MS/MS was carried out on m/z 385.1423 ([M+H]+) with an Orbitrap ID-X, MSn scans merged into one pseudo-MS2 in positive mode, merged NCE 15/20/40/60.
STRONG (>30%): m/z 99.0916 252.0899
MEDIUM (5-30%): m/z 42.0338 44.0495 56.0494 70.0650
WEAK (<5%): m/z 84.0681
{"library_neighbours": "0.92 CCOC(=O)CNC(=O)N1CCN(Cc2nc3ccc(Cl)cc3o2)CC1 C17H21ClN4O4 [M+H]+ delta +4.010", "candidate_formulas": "C12H22ClF5N4O2 (-0.3 ppm), C20H21ClN4O2 (-0.7 ppm), C10H18F6N6O3 (+1.5 ppm), C17H27ClF2O3S (+3.3 ppm); 62 CHNOPSFCl formulas within 5 ppm", "formula": "C20H21ClN4O2", "groups": "tertiary amine; urea; benzene ring; piperazine; aryl chloride", "smiles": "O=C(NCc1ccccc1)N1CCN(Cc2nc3cc(Cl)ccc3o2)CC1"}
